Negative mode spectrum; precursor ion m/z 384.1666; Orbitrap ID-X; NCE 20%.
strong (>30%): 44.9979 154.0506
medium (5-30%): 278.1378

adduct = [M+HCOO]-
neutral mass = 339.1682
candidate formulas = C17H25NO6 (+0.6 ppm), C18H29NOS2 (-1.9 ppm), C11H26FN7S2 (+2.6 ppm); 17 CHNOPSFCl formulas within 5 ppm
formula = C17H25NO6
precursor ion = C18H26NO8-
class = Piperidines / Piperidinones
np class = Alkaloids; Lysine alkaloids; Piperidine alkaloids
smiles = CC(=O)OC1(C)CC(C)C(=O)C(C(O)CC2CC(=O)NC(=O)C2)C1
name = Acetoxycycloheximide
